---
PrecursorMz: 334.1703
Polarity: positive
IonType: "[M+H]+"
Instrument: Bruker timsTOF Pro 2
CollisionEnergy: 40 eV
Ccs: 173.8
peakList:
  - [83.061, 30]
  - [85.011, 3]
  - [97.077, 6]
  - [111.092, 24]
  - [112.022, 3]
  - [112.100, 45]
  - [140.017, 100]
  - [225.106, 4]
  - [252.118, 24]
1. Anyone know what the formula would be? C16H23N5OS
2. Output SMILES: CCc1ncsc1C(=O)N1CCN(CC)C(c2nccn2C)C1
